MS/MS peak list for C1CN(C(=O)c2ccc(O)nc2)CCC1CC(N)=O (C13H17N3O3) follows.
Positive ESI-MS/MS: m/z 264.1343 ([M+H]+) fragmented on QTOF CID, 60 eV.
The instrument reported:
80.0498(6),
82.0656(33),
83.0500(6),
94.0294(100),
95.0132(3),
122.0242(60),
126.0920(5)
